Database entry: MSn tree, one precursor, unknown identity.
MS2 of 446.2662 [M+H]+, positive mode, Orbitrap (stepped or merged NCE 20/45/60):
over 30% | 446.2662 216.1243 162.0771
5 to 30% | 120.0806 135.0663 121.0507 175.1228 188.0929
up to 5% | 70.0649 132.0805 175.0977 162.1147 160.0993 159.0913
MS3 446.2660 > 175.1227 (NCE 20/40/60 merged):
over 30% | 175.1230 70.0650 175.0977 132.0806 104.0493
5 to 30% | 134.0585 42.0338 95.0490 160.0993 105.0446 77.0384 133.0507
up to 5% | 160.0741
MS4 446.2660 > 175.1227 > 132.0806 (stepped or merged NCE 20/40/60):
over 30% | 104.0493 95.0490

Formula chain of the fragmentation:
C25H32N7O+ -(C14H17N5O)-> C11H15N2+ -(C2H5N)-> C9H10N+
Composition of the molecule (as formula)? C25H31N7O
Which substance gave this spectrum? 1-{4-[(1-{3-methyl-[1,2,4]triazolo[4,3-b]pyridazin-6-yl}piperidin-4-yl)oxy]but-2-yn-1-yl}-4-phenylpiperazine
Output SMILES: Cc1nnc2ccc(N3CCC(OCC#CCN4CCN(c5ccccc5)CC4)CC3)nn12
